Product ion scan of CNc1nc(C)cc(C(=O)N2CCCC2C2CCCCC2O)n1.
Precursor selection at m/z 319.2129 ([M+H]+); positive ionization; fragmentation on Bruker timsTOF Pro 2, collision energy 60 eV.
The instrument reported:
77.0395|0.17 [C6H5+] 78.0343|0.05 [C5H4N+] 79.0549|0.10 [C6H7+] 80.0503|0.04 [C5H6N+] 81.0457|0.48 91.0551|0.17 [C7H7+] 93.0454|0.02 [C5H5N2+] 93.0708|0.09 [C7H9+] 95.0612|1.00 [C5H7N2+] 97.0769|0.03
105.0458|0.02 [C6H5N2+] 105.0713|0.02 [C8H9+] 107.0865|0.03 [C8H11+] 122.0724|0.62 [C6H8N3+] 124.0877|0.15 [C6H10N3+]
Collision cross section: 179.2
